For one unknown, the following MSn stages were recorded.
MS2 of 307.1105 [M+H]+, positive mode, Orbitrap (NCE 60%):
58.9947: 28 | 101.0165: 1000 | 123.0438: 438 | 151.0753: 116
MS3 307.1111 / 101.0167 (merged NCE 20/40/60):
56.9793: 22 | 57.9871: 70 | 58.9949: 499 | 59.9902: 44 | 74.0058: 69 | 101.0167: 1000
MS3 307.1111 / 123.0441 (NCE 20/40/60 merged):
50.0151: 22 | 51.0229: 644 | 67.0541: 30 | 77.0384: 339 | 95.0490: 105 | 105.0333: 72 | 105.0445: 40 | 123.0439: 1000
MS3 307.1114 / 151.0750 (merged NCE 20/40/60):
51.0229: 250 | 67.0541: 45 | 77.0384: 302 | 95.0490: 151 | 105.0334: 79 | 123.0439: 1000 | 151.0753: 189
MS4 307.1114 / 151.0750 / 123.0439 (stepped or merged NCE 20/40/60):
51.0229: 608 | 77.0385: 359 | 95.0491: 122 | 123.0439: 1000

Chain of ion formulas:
C15H19N2O3S+, minus C12H14O3 gives C3H5N2S+
C15H19N2O3S+, minus C6H8N2OS gives C9H11O2+, minus C2H4 gives C7H7O2+
1. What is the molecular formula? C15H18N2O3S
2. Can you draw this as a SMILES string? c1cc(OCC)c(OCC)cc1CC(=O)Nc1nccs1
